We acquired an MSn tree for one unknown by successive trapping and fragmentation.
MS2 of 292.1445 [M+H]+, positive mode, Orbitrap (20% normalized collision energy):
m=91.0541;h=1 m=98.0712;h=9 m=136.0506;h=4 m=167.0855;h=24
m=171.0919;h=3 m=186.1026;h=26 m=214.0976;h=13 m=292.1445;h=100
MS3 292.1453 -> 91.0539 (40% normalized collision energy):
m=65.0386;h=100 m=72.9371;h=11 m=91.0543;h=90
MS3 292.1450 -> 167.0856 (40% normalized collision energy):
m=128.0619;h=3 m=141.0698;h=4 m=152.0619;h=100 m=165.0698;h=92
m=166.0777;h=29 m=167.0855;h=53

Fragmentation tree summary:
C18H18N3O+ -(C11H11N3O)-> C7H7+
C18H18N3O+ -(C5H7N3O)-> C13H11+
Formula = C18H17N3O
Smiles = Cn1cc(NC(=O)C(c2ccccc2)c2ccccc2)cn1
